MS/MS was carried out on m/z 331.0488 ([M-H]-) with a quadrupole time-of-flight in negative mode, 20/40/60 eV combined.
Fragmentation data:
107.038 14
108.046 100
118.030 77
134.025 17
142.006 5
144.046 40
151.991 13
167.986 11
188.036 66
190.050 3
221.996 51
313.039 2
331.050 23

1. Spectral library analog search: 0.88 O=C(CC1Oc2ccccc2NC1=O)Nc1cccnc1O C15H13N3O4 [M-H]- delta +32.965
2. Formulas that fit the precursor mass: C16H13ClN2O4 (-0.9 ppm), C11H22Cl2N2OS2 (+3.1 ppm), C10H17FO9S (-5.0 ppm), C15H10F2N4OS (+5.2 ppm), C11H13FN4O5S (-9.0 ppm); 102 CHNOPSFCl formulas within 10 ppm
3. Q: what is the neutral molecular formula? C16H13ClN2O4
4. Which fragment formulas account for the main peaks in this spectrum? 221.996 C10H5ClNO3-; 188.036 C10H6NO3-; 167.986 C7H3ClNO2-; 151.991 C7H3ClNO-; 144.046 C9H6NO-; 134.025 C7H4NO2-; 118.030 C7H4NO-; 108.046 C6H6NO-
5. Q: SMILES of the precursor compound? c1c(NC(=O)CC2Oc3ccccc3NC2=O)ccc(O)c1Cl
